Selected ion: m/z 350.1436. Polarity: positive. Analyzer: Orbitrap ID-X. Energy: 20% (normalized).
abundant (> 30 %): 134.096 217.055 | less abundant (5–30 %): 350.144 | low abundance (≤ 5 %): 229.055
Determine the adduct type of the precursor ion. [M+H]+
Formula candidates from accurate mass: C9H24ClN5O7 (-0.3 ppm), C19H19N5S (+0.6 ppm), C17H21FN3O2P (+2.2 ppm); 31 CHNOPSFCl formulas within 5 ppm
Proposed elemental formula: C19H19N5S
Key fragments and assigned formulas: 229.055 C11H9N4S+; 217.055 C10H9N4S+; 134.096 C9H12N+
Which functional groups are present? aniline nitrogen, nitrile, thioether, benzene ring
What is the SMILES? Cc1ccc(NCc2nnc(SCC#N)n2-c2ccccc2)c(C)c1
